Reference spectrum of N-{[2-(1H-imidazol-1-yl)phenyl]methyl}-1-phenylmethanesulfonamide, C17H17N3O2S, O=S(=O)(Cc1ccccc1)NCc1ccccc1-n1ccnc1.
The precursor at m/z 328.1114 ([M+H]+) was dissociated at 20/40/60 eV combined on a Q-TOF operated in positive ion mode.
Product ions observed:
328.113 100 C17H18N3O2S+
172.088 49 C10H10N3+
91.055 31 C7H7+
157.077 13 C10H9N2+
264.151 9
155.061 5 C10H7N2+
130.066 5
145.077 4 C9H9N2+
247.124 3
117.058 3
170.072 3 C10H8N3+
CCS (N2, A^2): 172.0
